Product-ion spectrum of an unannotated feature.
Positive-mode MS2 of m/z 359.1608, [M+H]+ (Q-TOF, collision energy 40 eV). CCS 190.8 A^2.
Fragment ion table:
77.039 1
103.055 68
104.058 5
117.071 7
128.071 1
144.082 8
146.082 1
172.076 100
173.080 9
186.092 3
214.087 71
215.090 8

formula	C19H22N2O5
smiles	Cc1nc(CCC(=O)N2CCOC(CC(=O)O)C2)oc1-c1ccccc1
name	2-{4-[3-(4-methyl-5-phenyl-1,3-oxazol-2-yl)propanoyl]morpholin-2-yl}acetic acid
